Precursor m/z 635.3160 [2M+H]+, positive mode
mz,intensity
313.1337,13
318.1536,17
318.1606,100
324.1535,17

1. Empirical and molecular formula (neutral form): C17H20FN3O2
2. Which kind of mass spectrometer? Bruker timsTOF Pro 2
3. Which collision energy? 20/40/60 eV combined
4. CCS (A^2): 245.8
